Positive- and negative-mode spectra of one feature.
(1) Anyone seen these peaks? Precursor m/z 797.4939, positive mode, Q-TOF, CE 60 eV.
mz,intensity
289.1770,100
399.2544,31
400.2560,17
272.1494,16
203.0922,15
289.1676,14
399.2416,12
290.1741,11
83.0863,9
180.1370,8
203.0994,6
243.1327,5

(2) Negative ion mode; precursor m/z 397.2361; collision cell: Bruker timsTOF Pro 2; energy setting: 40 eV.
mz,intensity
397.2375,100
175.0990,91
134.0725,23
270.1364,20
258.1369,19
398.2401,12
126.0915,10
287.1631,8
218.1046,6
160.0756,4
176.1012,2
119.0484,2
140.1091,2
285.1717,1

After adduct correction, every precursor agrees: 398.2433 from 797.4939 as [2M+H]+, 398.2434 from 397.2361 as [M-H]-.
formula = C21H30N6O2
fragments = from the [2M+H]+ precursor, 289.1770 C14H21N6O+, 289.1676 C15H21N4O2+, 272.1494 C14H18N5O+, 203.0922 C10H11N4O+, 83.0863 C6H11+
smiles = C1CCCCC1C(=O)N1CCC(NC(=O)c2cc(-c3c(C)nn(C)c3C)n[nH]2)C1
